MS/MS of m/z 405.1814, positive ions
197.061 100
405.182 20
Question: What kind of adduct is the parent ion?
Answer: [M+H]+
Question: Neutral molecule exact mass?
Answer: 404.1736
Question: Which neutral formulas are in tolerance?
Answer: C24H24N2O4 (+1.3 ppm), C25H20N6 (-2.0 ppm), C21H28ClF3O2 (+2.8 ppm), C10H27ClFN10O2P (+3.1 ppm), C11H24ClF3N10O (-8.4 ppm); 129 CHNOPSFCl formulas within 10 ppm
Question: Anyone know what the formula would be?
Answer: C24H24N2O4
Question: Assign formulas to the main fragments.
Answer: 197.061 C13H9O2+
Question: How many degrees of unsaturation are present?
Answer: 14
Question: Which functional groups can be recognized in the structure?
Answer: amide; benzene ring; piperidine; furan
Question: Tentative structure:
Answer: Cc1occc1C(=O)NC1CCN(C(=O)c2ccc(Oc3ccccc3)cc2)CC1
Question: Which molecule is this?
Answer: 2-methyl-N-[1-(4-phenoxybenzoyl)piperidin-4-yl]furan-3-carboxamide
Question: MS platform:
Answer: Bruker timsTOF Pro 2
Question: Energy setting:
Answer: 20 eV
Question: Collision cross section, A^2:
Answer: 208.2
